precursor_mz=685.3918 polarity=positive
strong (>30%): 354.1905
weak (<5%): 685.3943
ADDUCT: [2M+Na]+
FORMULA: C17H25N5O2
INSTRUMENT: Bruker timsTOF Pro 2
COLLISION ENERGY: 20/40/60 eV combined
CCS: 261.8
